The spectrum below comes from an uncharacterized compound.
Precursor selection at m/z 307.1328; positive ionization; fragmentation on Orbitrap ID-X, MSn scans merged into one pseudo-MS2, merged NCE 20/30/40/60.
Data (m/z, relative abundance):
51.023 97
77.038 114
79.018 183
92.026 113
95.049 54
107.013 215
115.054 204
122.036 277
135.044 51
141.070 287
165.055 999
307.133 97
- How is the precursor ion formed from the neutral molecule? [M+H]+
- What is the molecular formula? C20H18O3
- functional_groups: ketone; methoxy; benzene ring
- In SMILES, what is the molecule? COc1ccc(C(=O)Cc2ccc3ccccc3c2)c(OC)c1
